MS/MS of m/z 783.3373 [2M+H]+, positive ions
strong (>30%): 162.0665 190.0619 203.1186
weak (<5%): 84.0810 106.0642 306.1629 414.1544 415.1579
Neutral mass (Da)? 391.1644. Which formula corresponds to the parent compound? C21H21N5O3. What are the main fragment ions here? 203.1186 C12H15N2O+; 190.0619 C9H8N3O2+; 162.0665 C8H8N3O+. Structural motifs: amide; nitrile; benzene ring; piperidine; pyrazole; pyrimidine. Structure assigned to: 3-{[1-(2-{5-methyl-7-oxo-4H,7H-pyrazolo[1,5-a]pyrimidin-6-yl}acetyl)piperidin-4-yl]oxy}benzonitrile. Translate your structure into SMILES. Cc1[nH]c2ccnn2c(=O)c1CC(=O)N1CCC(Oc2cccc(C#N)c2)CC1. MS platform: Bruker timsTOF Pro 2. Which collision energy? 60 eV. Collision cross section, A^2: 262.3.
